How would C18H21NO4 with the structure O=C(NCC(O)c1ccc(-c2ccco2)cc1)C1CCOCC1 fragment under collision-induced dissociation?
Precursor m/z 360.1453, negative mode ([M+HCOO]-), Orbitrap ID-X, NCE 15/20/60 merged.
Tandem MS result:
44.9976 <100.0%>
170.0815 <7.9%> = C8H12NO3-
314.1398 <57.6%> = C18H20NO4-
360.1463 <3.0%>
